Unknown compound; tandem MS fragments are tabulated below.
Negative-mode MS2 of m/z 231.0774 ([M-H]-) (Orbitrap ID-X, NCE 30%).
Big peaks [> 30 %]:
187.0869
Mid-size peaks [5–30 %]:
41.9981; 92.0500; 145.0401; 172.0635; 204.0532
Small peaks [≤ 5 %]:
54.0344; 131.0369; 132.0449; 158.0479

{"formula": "C12H12N2O3", "smiles": "Cn1c(CCC(=O)O)nc(=O)c2ccccc21"}
